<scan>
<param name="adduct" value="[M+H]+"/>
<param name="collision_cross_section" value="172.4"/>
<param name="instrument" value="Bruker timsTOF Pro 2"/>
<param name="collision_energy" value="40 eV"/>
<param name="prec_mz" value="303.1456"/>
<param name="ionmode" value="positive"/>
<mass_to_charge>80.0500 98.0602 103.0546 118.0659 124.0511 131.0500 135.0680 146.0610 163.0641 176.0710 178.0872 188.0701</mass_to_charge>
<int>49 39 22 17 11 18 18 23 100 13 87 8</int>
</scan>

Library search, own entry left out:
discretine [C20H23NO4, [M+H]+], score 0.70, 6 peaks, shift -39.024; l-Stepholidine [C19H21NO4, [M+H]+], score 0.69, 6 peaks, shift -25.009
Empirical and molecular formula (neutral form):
C15H18N4O3
Give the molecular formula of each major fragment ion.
178.0872 C10H12NO2+, 176.0710 C10H10NO2+, 146.0610 C9H8NO+, 135.0680 C6H7N4+, 131.0500 C9H7O+, 124.0511 C5H6N3O+, 118.0659 C8H8N+, 103.0546 C8H7+
Which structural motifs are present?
amide, phenol, methoxy, benzene ring
Structure, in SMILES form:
c12cc(OC)c(O)cc1CCN(C(=O)c1cn(CC)nn1)C2
